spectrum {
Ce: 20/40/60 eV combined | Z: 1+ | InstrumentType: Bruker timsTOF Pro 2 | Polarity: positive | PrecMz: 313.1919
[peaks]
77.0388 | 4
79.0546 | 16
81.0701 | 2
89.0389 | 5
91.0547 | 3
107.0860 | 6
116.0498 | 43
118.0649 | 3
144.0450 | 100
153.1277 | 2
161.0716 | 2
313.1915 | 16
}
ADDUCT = [M+H]+
PRECURSOR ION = C19H25N2O2+
DIAGNOSTIC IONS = 77.0388 = phenyl
FORMULA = C19H24N2O2
SMILES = C1(NC(=O)c2ccc3cc[nH]c3c2)CC(OCC)C12CCCC2
